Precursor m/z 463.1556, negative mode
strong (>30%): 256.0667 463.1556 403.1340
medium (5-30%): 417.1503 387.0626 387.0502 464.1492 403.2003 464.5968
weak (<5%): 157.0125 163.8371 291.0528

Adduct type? [M+HCOO]-
exact_mass_neutral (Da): 418.1562
State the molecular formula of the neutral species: C21H26N2O5S
Assigned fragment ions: 417.1503 C21H25N2O5S-, 403.1340 C20H23N2O5S-, 256.0667 C11H14NO4S-
Which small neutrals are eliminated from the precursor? CH2O2 (formic acid from the adduct) to 417.1503
What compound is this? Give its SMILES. COc1ccc(CCNC(C)=O)cc1S(=O)(=O)N1CC(C)(C)Oc2ccccc21
Which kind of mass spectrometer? Bruker timsTOF Pro 2
Which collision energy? 20 eV
Collision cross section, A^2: 201.9
